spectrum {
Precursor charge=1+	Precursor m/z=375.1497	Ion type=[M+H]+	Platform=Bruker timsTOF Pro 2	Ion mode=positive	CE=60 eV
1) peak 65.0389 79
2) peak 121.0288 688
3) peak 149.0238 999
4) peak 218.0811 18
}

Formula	C18H22N4O3S
Smiles	CC(C)Cc1nsc(N2CCN(C(=O)c3ccc4c(c3)OCO4)CC2)n1
